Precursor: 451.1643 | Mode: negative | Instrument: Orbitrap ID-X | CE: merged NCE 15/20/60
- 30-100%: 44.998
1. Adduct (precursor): [M+HCOO]-
2. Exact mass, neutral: 406.1666
3. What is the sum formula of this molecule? C20H19FN8O
4. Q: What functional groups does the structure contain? amide, benzene ring, pyrazole, aryl fluoride
5. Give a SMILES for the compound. CN(C(=O)c1ccn(C)n1)C1CN(c2ccc3nnc(-c4cccc(F)c4)n3n2)C1
